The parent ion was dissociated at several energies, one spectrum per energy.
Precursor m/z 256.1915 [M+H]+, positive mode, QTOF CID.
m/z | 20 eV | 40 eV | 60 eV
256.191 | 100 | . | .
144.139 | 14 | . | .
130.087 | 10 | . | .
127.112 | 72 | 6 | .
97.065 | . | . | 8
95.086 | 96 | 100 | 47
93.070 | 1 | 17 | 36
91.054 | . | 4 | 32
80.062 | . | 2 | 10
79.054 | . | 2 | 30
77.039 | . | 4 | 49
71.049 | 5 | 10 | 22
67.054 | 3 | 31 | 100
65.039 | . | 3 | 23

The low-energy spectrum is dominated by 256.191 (C14H26NO3+), the high-energy spectrum by 67.054 (C5H7+).
1. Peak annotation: 144.139 C8H18NO+; 130.087 C6H12NO2+; 127.112 C8H15O+; 95.086 C7H11+; 93.070 C7H9+; 91.054 C7H7+; 80.062 C6H8+; 79.054 C6H7+
2. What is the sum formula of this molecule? C14H25NO3
3. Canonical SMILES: COC1(C)CC(NC(=O)CC2CCCO2)C1(C)C
